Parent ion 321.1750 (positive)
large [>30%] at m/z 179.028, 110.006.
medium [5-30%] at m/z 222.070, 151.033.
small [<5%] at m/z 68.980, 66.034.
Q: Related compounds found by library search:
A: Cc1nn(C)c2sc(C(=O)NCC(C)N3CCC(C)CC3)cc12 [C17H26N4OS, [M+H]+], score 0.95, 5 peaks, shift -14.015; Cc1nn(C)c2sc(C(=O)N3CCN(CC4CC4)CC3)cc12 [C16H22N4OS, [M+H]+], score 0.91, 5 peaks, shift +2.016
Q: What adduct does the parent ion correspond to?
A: [M+H]+
Q: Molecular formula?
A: C16H24N4OS
Q: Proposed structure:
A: Cc1nn(C)c2sc(C(=O)NCCN3CCCCC3C)cc12
Q: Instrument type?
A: Bruker timsTOF Pro 2
Q: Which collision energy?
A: 60 eV
Q: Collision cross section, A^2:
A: 180.9
